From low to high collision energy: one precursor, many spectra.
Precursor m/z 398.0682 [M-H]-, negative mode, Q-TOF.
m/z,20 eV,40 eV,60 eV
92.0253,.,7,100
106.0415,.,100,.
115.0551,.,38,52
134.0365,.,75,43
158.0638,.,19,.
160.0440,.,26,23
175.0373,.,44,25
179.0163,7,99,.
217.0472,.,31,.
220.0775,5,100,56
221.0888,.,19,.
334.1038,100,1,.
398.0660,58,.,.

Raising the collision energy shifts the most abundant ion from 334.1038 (C18H15F3NO2-) to 92.0253 (C6H4O-).
Top-ranked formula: C18H16F3NO4S
Can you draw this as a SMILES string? O=C(NC1CS(=O)(=O)Cc2ccccc21)c1ccc(OCC(F)(F)F)cc1
